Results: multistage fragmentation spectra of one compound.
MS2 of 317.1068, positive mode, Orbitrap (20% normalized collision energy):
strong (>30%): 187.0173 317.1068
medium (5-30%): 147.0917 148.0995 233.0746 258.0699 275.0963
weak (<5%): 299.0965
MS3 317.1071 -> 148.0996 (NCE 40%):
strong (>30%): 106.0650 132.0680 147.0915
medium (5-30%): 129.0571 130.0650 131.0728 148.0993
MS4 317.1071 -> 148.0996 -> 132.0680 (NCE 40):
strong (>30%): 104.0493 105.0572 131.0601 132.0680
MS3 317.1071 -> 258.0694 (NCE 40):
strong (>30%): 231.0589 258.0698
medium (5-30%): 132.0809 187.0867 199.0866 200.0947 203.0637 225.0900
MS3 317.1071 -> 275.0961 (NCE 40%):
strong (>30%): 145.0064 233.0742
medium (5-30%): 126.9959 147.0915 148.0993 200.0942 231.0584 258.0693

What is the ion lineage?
C15H17N4O2S+ -(C6H5N2O2S)-> C9H12N2+ -(CH4)-> C8H8N2+
C15H17N4O2S+ -(C2H5NO)-> C13H12N3OS+
C15H17N4O2S+ -(C2H2O)-> C13H15N4OS+
adduct	[M+H]+
formula	C15H16N4O2S
smiles	c1sc(NC(C)=O)nc1C(=O)Nc1ccc2c(c1)N(C)CC2
